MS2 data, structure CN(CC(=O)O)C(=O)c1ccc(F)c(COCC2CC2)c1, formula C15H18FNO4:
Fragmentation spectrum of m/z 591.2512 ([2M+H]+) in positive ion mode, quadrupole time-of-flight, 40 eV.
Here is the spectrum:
#1 (137.0392 0.05)
#2 (153.0342 0.03)
#3 (207.0821 1.00)
#4 (224.0721 0.04)
#5 (296.1292 0.12)
